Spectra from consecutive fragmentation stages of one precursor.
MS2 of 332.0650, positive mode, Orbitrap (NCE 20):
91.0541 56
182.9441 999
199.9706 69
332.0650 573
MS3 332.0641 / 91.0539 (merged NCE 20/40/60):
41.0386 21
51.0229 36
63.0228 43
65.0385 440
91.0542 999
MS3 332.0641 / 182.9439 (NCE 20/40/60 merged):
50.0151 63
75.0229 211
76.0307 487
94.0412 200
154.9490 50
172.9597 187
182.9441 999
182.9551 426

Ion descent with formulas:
C17H19BrNO+, minus C10H12BrNO gives C7H7+
C17H19BrNO+, minus C10H15N gives C7H4BrO+
Adduct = [M+H]+
Formula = C17H18BrNO
Smiles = O=C(NCCCCc1ccccc1)c1cccc(Br)c1
Name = 3-bromo-N-(4-phenylbutyl)benzamide
